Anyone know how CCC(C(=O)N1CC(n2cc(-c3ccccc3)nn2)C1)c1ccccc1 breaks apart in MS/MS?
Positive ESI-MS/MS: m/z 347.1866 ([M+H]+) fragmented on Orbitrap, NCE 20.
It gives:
strong (>30%): 347.187 [C21H23N4O+] 145.101 119.086 [C9H11+] 56.049 [C3H6N+]
medium (5-30%): 202.123 [C13H16NO+] 201.114 [C11H13N4+] 146.071 [C8H8N3+]
weak (<5%): 91.054 [C7H7+]
